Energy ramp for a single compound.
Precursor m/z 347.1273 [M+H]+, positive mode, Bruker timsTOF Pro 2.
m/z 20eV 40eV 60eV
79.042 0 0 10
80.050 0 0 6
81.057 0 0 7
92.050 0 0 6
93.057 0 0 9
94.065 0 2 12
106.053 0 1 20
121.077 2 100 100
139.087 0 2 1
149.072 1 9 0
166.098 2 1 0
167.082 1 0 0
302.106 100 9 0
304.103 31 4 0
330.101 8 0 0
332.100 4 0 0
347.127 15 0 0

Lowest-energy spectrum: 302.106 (C16H17ClN3O+) on top. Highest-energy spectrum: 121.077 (C7H9N2+) on top.
Question: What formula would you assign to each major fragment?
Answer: 302.106 C16H17ClN3O+, 121.077 C7H9N2+, 106.053 C6H6N2+
Question: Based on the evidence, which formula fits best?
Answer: C17H19ClN4O2
Question: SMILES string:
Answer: CN(C)c1ccnc(C(=O)NC(C)(C(N)=O)c2cccc(Cl)c2)c1
